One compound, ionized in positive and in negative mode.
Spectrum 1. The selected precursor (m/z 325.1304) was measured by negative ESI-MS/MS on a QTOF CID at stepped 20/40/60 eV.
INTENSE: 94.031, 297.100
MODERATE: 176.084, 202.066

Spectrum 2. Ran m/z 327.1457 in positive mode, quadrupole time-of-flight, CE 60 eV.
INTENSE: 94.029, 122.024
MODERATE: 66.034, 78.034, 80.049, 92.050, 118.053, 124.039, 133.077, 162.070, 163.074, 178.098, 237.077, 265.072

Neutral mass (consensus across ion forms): 326.1377 from 325.1304 as [M-H]-; 326.1384 from 327.1457 as [M+H]+
{"formula": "C17H18N4O3", "fragments": "from the [M+H]+ precursor, 178.098 C9H12N3O+, 122.024 C6H4NO2+, 118.053 C7H6N2+, 94.029 C5H4NO+, 66.034 C4H4N+", "name": "N-(1,3-dimethyl-2-oxo-2,3-dihydro-1H-1,3-benzodiazol-5-yl)-2-ethoxypyridine-3-carboxamide", "smiles": "CCOc1ncccc1C(=O)Nc1ccc2c(c1)n(C)c(=O)n2C"}
